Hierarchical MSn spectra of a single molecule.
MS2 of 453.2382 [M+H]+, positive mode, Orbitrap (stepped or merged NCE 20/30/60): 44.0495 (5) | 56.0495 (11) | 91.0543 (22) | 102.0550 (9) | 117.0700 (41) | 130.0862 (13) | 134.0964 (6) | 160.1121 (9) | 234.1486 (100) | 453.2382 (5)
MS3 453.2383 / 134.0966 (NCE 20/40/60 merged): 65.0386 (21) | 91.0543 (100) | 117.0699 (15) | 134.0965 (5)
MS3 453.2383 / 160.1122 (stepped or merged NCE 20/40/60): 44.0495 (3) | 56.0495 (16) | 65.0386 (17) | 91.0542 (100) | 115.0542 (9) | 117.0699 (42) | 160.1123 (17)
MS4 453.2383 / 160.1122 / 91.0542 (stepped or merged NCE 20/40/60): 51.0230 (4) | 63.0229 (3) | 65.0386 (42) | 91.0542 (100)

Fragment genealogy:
C26H33N2O5+, minus C17H21NO5 gives C9H12N+
C26H33N2O5+, minus C15H19NO5 gives C11H14N+, minus C4H7N gives C7H7+
{"formula": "C26H32N2O5", "smiles": "CCOC(=O)C(CCc1ccccc1)NC(C)C(=O)N(CC(=O)O)C1Cc2ccccc2C1", "name": "Delapril"}
